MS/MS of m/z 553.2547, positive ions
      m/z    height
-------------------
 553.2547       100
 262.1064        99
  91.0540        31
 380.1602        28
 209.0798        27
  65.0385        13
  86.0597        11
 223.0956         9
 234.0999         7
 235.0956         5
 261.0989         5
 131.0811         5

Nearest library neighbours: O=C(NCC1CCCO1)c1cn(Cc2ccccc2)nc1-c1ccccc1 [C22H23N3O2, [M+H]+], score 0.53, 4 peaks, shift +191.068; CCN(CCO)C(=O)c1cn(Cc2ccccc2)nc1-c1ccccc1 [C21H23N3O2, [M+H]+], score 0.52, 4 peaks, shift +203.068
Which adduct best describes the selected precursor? [M+Na]+
Neutral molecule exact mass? 530.2655
Which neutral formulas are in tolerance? C30H30N10 (0.0 ppm), C21H36ClFN10O3 (+2.0 ppm), C29H34F4N4O (-2.6 ppm); 140 CHNOPSFCl formulas within 5 ppm
Formula: C30H30N10
Interpreted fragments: 380.1602 C20H19N7Na+, 209.0798 C10H10N4Na+, 91.0540 C7H7+
Neutral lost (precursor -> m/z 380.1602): C10H11N3
Can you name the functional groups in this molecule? tertiary amine; benzene ring
Which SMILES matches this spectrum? c1ccc(Cn2cc(CN(Cc3cn(Cc4ccccc4)nn3)Cc3cn(Cc4ccccc4)nn3)nn2)cc1
Instrument: Orbitrap ID-X, MSn scans merged into one pseudo-MS2
CE: NCE 20/40/60 merged
